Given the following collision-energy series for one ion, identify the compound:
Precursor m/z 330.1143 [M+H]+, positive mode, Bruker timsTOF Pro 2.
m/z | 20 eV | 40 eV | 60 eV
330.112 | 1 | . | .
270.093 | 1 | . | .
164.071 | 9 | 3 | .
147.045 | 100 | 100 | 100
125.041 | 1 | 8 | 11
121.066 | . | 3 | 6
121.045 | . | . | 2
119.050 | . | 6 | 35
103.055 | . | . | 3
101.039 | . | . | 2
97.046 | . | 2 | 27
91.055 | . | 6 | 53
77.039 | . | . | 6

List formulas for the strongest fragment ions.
97.046 C6H6F+
Which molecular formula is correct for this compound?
C18H16FNO4
Proposed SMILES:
O=C(O)CC(NC(=O)c1ccc2c(c1)CCO2)c1ccc(F)cc1
